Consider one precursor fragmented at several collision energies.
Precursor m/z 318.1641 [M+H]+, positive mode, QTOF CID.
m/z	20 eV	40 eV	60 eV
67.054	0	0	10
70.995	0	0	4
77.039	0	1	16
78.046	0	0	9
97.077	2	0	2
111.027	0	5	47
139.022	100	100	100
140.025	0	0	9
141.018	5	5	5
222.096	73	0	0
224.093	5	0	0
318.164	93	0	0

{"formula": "C17H23N3OS", "smiles": "CCc1nccn1C1CCCN(C(=O)c2cc(C)sc2C)C1"}
